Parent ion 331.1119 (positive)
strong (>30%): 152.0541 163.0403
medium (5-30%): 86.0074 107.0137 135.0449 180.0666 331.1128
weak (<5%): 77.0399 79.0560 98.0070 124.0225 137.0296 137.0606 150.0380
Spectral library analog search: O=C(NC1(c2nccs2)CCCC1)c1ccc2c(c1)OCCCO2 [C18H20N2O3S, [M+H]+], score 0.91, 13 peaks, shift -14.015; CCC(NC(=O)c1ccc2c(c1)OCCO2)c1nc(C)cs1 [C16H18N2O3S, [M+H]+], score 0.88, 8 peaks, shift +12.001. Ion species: [M+H]+. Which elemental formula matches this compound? C17H18N2O3S. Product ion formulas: 163.0403 C9H7O3+; 152.0541 C8H10NS+; 135.0449 C8H7O2+; 107.0137 C6H3O2+; 86.0074 C3H4NS+. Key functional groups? amide; benzene ring; thiazole. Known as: N-[1-(1,3-thiazol-2-yl)cyclopentyl]-2,3-dihydro-1,4-benzodioxine-6-carboxamide. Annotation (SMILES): O=C(NC1(c2nccs2)CCCC1)c1ccc2c(c1)OCCO2. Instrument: Bruker timsTOF Pro 2. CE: stepped 20/40/60 eV. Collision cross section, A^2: 177.3.
